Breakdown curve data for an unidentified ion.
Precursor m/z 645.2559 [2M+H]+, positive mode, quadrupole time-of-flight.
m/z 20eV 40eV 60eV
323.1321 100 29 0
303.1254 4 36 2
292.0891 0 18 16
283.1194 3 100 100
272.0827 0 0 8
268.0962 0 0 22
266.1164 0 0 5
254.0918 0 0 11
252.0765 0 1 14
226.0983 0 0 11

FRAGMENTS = 303.1254 C15H16FN4O2+, 292.0891 C14H12F2N3O2+, 283.1194 C15H15N4O2+, 254.0918 C14H12N3O2+, 252.0765 C14H10N3O2+
FORMULA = C15H16F2N4O2
SMILES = CNC(=O)c1ccc(C)c(NC(=O)c2cn(C)nc2C(F)F)c1
